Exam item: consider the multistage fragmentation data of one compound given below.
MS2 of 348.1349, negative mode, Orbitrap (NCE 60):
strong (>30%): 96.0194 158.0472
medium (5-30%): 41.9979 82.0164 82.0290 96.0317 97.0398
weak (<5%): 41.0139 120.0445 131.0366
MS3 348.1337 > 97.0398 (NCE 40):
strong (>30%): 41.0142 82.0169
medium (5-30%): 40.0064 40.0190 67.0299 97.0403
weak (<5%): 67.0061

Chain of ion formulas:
C20H18N3O3- -(C16H13NO2)-> C4H5N2O-
Adduct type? [M-H]-
Deduce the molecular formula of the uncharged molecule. C20H19N3O3
Putative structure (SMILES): Cc1cc(NC(=O)C(Cc2ccccc2)NC(=O)c2ccccc2)no1
